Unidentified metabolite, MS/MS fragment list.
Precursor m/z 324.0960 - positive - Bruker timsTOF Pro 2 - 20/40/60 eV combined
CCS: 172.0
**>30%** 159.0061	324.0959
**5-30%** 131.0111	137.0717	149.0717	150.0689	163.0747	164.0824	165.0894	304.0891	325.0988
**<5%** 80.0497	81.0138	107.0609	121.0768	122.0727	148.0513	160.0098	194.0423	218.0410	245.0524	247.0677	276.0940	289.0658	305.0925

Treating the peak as [M+H]+ leaves a neutral of 324.0960 - 1.0073 = 323.0887 Da.
Formula: C15H12F3N3O2, +1.7 ppm, RDBE 10 (one of 66 candidates at 10 ppm).
Fragment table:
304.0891 C15H12F2N3O2+, loss of hydrogen fluoride (FH)
164.0824 C8H10N3O+, loss of C7H3F3O
159.0061 C7H2F3O+, loss of C8H11N3O
131.0111 C6H2F3+, loss of C9H11N3O2
Structure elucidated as Cn1nc2c(cc1=O)CN(C(=O)c1c(F)ccc(F)c1F)CC2; its formula is C15H12F3N3O2.
